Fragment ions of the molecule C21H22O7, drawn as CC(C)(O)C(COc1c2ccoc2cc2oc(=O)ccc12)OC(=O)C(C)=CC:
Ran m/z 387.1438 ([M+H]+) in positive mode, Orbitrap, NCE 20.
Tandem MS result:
- 387.1442 : 0.03
- 369.1338 : 0.02
- 185.1172 : 1.00
- 167.1066 : 0.13
- 83.0488 : 0.62
- 55.0541 : 0.04
